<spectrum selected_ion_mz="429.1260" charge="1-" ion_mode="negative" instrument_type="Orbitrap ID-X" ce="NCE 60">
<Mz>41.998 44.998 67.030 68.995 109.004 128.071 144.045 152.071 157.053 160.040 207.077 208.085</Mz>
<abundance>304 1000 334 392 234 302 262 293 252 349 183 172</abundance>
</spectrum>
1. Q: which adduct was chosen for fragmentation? [M+HCOO]-
2. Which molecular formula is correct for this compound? C18H19F3N2O4
3. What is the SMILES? O=C(NCC(O)(c1ccccc1)C(F)(F)F)c1coc(C2CCOCC2)n1
